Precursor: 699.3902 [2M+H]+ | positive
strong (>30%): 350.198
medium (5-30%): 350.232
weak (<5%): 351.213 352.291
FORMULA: C20H23N5O
FRAGMENTS: 350.198 C20H24N5O+
INSTRUMENT: Bruker timsTOF Pro 2
COLLISION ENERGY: 20 eV
CCS: 268.4
